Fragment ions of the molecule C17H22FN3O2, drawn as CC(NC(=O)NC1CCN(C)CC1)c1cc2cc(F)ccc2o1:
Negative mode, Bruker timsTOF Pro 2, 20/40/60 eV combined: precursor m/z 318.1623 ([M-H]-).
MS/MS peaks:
#质荷比	相对强度
96.033	8
135.025	6
137.040	45
178.067	100
179.066	2
194.129	80
260.114	2
260.119	2
318.160	19
CCS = 173.9
